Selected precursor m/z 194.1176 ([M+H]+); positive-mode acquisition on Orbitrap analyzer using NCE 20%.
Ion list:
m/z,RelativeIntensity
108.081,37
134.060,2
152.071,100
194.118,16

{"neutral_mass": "193.1103", "candidate_formulas": "C11H15NO2 (+0.2 ppm), C6H16ClN5 (+4.7 ppm)", "formula": "C11H15NO2", "rdbe": "5", "smiles": "Cc1c(NC(C)C)cccc1C(=O)O"}
